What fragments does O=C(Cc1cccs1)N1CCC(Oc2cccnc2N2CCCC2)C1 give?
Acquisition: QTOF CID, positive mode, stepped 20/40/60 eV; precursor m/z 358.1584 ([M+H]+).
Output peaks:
strong (>30%): 165.103 358.160
medium (5-30%): 123.056 163.087
weak (<5%): 82.029 97.011 111.056 194.064
CCS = 175.7
